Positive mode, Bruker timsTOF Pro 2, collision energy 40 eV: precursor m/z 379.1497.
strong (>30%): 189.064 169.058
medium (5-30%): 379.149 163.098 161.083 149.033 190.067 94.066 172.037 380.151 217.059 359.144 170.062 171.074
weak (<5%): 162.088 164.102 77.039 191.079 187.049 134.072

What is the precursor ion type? [M+H]+
Molecular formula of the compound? C17H17F3N6O
What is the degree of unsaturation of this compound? 11
Assigned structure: Cc1nn(C)c2ncc(NC(=O)C3CCn4c(cnc4C(F)(F)F)C3)cc12
